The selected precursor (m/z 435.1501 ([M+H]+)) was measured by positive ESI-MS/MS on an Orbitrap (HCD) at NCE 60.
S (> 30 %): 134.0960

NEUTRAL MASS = 434.1431
CANDIDATE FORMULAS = C22H27ClN2O3S (-0.6 ppm), C11H25F2N8O4PS (+0.7 ppm), C14H27N8O2PS2 (-1.8 ppm), C21H19FN8S (-2.1 ppm), C12H27FN6O6S2 (+2.5 ppm); 114 CHNOPSFCl formulas within 5 ppm
FORMULA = C22H27ClN2O3S
SMILES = Cc1ccc(N(CC(=O)NC2CCCCC2)S(=O)(=O)c2ccc(Cl)cc2)cc1C
